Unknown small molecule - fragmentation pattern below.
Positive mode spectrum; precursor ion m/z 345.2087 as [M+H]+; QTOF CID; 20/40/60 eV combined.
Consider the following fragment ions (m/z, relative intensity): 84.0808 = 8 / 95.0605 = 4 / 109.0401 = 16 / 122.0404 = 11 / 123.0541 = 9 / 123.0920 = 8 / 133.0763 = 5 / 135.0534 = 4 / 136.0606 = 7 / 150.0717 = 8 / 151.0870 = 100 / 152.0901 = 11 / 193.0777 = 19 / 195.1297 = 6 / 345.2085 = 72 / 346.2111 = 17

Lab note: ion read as [M+H]+, so M = 345.2087 - 1.0073 = 344.2014 Da.
Formula: C19H25FN4O, +0.5 ppm, RDBE 9 (one of 32 candidates at 10 ppm).
Annotated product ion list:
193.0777 C10H10FN2O+, loss of C9H16N2
151.0870 C8H11N2O+, loss of C11H15FN2
150.0717 C9H9FN+, loss of C10H17N3O
123.0541 C6H7N2O+, loss of C13H19FN2
122.0404 C7H5FN+, loss of C12H21N3O
109.0401 C5H5N2O+, loss of C14H21FN2
84.0808 C5H10N+, loss of C14H16FN3O; tetrahydropyridinium (piperidine type)
Cleaved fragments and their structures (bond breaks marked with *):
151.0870 *C(=O)c1c(C)n[nH]c1C(C)C
123.0541 *NC1CCN(C(*)=O)CC1
122.0404 *C(*)Nc1ccccc1F
109.0401 *C(=O)c1c(C)n[nH]c1*
The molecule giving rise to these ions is Cc1n[nH]c(C(C)C)c1C(=O)N1CCC(Nc2ccccc2F)CC1 (C19H25FN4O).
